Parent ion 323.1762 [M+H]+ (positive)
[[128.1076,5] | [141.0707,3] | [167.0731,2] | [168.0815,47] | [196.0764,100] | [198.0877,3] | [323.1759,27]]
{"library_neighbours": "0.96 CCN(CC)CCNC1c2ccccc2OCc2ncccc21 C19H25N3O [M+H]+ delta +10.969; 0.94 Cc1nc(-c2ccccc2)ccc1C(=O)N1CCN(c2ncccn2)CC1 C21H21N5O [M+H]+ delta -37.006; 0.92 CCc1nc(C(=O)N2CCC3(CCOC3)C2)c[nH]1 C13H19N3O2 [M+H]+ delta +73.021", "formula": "C20H22N2O2", "fragments": "196.0764 C13H10NO+; 168.0815 C12H10N+; 128.1076 C7H14NO+", "rdbe": "11", "smiles": "Cc1nc(-c2ccccc2)ccc1C(=O)N1C2CCC1CC(O)C2", "name": "8-(2-methyl-6-phenylpyridine-3-carbonyl)-8-azabicyclo[3.2.1]octan-3-ol", "instrument": "Bruker timsTOF Pro 2", "collision_energy": "40 eV", "ccs": "183.6"}
